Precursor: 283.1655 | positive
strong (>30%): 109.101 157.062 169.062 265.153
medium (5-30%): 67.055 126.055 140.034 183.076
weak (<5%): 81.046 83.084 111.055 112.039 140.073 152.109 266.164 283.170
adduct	[M+H]+
formula	C14H22N2O4
neutral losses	H2O (water) to 265.153
rdbe	5
smiles	COCc1cc(C(=O)NCC(O)C2CCCCC2)no1
instrument	Bruker timsTOF Pro 2
collision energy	20 eV
ccs	169.2
